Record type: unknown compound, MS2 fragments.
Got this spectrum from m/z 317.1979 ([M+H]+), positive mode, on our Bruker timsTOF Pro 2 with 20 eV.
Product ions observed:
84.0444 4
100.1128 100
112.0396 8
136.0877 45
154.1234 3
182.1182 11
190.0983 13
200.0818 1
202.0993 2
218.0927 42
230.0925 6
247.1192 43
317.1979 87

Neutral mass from [M+H]+: 317.1979 - 1.0073 = 316.1906 Da.
Accurate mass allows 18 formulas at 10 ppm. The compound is C17H24N4O2 (+2.2 ppm, 8 rings plus double bonds).
Taking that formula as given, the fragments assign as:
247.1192 C12H15N4O2+, loss of C5H10
230.0925 C12H12N3O2+, loss of C5H13N
218.0927 C11H12N3O2+, loss of C6H13N
190.0983 C10H12N3O+, loss of C7H13NO
182.1182 C10H16NO2+, loss of C7H9N3
136.0877 C7H10N3+, loss of C10H15NO2
112.0396 C5H6NO2+, loss of C12H19N3
100.1128 C6H14N+, loss of C11H11N3O2
84.0444 C4H6NO+, loss of C13H19N3O
Substructure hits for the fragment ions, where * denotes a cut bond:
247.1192 *N1CC(C(=O)Nc2nccnc2C2CC2)CC1=O
230.0925 *CC(CC(*)=O)C(=O)Nc1nccnc1C1CC1
218.0927 *C(=O)CC(*)C(=O)Nc1nccnc1C1CC1
182.1182 *C(=O)C1CC(=O)N(C(CC)CC)C1
ID: CCC(CC)N1CC(C(=O)Nc2nccnc2C2CC2)CC1=O  FORMULA: C17H24N4O2
